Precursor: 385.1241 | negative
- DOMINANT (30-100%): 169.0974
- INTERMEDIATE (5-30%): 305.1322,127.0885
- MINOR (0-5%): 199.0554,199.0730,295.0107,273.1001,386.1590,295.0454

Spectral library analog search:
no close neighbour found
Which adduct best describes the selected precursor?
[M+HCOO]-
Give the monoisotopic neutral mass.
340.1257
Determine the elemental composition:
C16H21FN2O3S
Parent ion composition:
C17H22FN2O5S-
Annotated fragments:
305.1322 C16H21N2O2S-, 169.0974 C8H13N2O2-, 127.0885 C6H11N2O-
Interpret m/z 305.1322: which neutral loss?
CHFO3
Index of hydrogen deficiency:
7
Record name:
1-(2-{[(5-fluoro-2-methoxyphenyl)methyl]sulfanyl}acetyl)piperidine-2-carboxamide
Propose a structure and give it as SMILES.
COc1ccc(F)cc1CSCC(=O)N1CCCCC1C(N)=O
Instrument:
Bruker timsTOF Pro 2
Which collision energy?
20 eV
CCS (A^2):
184.8
